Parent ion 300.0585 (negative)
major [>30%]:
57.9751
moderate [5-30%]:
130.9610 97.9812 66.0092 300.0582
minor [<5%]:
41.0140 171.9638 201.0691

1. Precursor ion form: [M-H]-
2. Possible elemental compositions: C9H11N5O7 (-0.2 ppm), C10H15N5O2S2 (-3.1 ppm), C10H12FN5O3S (+4.3 ppm), C8H14F3N5S2 (+5.0 ppm); 29 CHNOPSFCl formulas within 5 ppm
3. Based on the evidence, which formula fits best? C10H15N5O2S2
4. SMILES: NC(=O)C1CCN(C(=O)CSc2nnc(N)s2)CC1
5. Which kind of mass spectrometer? Orbitrap ID-X
6. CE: 30% (normalized)
